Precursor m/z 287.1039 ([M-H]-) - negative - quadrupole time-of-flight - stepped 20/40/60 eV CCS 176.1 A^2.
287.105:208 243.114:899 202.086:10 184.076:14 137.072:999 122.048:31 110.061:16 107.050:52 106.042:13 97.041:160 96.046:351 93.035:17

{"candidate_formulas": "C15H16N2O4 (+0.6 ppm), C16H12N6 (-4.1 ppm), C18H15F3 (-4.9 ppm), C13H21O5P (-5.2 ppm), C8H21FN4O2S2 (+7.6 ppm); 38 CHNOPSFCl formulas within 10 ppm", "formula": "C15H16N2O4", "smiles": "CC1CN(Cc2nc(C(=O)O)co2)Cc2ccccc2O1"}
